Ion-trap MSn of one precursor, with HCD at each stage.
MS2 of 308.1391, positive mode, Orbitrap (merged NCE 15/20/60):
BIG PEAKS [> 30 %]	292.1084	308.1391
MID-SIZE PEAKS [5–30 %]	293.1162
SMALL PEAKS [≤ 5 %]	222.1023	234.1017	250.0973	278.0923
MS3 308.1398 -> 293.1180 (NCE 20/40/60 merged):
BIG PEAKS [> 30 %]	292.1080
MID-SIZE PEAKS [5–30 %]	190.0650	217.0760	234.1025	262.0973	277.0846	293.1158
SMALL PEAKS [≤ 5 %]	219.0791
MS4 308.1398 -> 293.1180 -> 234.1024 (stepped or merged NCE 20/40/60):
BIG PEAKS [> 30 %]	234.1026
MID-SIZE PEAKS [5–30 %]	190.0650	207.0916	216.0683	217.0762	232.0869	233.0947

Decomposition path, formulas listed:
C18H18N3O2+ -(CH3)-> C17H15N3O2+ -(C2H3O2)-> C15H12N3+
Adduct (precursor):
[M+H]+
From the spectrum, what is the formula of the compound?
C18H17N3O2
Assigned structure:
CC1CCCc2c1nc(N)c(C#N)c2-c1ccc2c(c1)OCO2
